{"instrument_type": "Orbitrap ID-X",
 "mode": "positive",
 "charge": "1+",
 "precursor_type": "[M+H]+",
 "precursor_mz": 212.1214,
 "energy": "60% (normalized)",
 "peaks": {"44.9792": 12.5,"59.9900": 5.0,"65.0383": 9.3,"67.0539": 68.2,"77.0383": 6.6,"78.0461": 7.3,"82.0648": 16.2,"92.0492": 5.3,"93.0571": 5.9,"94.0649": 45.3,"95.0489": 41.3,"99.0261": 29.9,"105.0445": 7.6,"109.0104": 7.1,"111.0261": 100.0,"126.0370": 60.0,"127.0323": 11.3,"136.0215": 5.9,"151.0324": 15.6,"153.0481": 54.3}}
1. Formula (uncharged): C10H17N3S
2. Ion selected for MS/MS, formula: C10H18N3S+
3. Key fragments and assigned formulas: 153.0481 C7H9N2S+, 151.0324 C7H7N2S+, 127.0323 C5H7N2S+, 126.0370 C6H8NS+, 82.0648 C5H8N+, 78.0461 C6H6+, 67.0539 C5H7+, 65.0383 C5H5+
4. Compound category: Organonitrogen compounds / Amines
5. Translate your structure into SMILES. CCCNC1CCc2nc(N)sc2C1
